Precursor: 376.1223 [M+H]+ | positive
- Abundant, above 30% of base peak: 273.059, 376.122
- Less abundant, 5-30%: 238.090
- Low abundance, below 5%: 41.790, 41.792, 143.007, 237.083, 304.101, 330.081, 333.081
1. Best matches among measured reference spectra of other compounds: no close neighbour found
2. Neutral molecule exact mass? 375.1150
3. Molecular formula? C19H19ClFN3O2
4. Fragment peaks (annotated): 273.059 C15H11ClFN2+, 238.090 C15H11FN2+
5. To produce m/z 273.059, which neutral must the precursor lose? C4H9NO2
6. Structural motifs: carbamate, benzene ring, imidazole, aryl fluoride, aryl chloride
7. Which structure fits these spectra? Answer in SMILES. CCOC(=O)N(C)Cc1nc2ccccc2n1Cc1c(F)cccc1Cl
8. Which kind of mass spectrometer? Orbitrap ID-X
9. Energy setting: NCE 20
